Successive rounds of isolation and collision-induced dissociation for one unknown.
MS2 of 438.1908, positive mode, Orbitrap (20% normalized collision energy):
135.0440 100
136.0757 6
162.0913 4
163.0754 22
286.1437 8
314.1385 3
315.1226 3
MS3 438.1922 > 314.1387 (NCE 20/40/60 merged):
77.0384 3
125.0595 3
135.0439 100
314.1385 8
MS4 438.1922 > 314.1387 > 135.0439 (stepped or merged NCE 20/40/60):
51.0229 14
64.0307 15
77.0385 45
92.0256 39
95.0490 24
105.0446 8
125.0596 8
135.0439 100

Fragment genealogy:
C25H28NO6+ -(C7H8O2)-> C18H20NO4+ -(C10H13NO2)-> C8H7O2+
1. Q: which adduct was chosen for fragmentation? [M+H]+
2. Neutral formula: C25H27NO6
3. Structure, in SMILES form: COc1ccc(OCC(O)CN(C(=O)c2ccc(OC)cc2)c2ccc(OC)cc2)cc1
